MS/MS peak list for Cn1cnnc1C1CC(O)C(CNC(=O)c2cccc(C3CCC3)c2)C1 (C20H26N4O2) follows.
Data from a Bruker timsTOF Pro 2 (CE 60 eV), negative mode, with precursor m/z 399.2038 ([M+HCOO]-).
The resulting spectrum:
94.040/309 "C4H4N3-";110.072/295 "C5H8N3-";133.064/287 "C9H9O-";146.061/466 "C9H8NO-";148.088/1000 "C8H10N3-";174.093/802 "C11H12NO-";307.156/324 "C18H19N4O-"
Ion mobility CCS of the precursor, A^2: 277.4
